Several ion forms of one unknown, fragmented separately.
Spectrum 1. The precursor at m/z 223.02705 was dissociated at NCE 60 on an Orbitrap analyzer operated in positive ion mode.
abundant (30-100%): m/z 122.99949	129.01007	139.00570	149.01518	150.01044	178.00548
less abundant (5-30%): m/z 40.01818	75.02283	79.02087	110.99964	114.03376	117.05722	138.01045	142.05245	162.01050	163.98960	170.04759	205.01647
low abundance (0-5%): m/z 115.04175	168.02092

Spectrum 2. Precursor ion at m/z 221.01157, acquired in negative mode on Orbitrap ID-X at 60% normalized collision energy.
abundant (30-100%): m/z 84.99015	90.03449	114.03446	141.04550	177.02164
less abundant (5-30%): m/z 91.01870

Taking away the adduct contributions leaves 222.0198 from 223.02705 as [M+H]+; 222.0188 from 221.01157 as [M-H]-.
Molecular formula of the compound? C10H7ClN2O2. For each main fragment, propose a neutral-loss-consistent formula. from the [M+H]+ precursor, 205.01647 C10H6ClN2O+, 170.04759 C10H6N2O+, 162.01050 C9H5ClN+, 142.05245 C9H6N2+, 110.99964 C6H4Cl+. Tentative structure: n1cc(C(=O)O)c(-c2cccc(Cl)c2)[nH]1.
